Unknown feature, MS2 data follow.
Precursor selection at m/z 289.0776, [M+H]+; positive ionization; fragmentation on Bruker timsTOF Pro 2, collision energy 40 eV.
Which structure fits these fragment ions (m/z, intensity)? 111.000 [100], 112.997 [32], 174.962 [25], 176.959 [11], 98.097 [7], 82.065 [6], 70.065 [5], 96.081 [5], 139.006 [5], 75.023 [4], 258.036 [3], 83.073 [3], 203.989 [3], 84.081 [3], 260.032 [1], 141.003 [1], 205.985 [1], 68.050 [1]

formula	C12H17ClN2O2S
smiles	C1(CNC)CCCN1S(=O)(=O)c1cccc(Cl)c1
